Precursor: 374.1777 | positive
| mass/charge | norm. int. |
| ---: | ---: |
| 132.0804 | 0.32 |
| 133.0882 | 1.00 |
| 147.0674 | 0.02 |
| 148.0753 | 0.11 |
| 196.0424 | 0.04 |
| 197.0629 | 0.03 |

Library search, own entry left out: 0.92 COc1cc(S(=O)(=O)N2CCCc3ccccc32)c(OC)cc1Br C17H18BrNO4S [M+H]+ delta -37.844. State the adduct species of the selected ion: [M+H]+. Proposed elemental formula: C21H27NO3S. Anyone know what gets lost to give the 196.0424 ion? C12H18O. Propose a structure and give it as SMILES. CCOc1cc(C)c(C(C)C)cc1S(=O)(=O)N1CCCc2ccccc21. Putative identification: 2-(3,4-dihydro-1(2H)-quinolinylsulfonyl)-4-isopropyl-5-methylphenyl ethyl ether. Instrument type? Orbitrap ID-X. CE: NCE 30%.
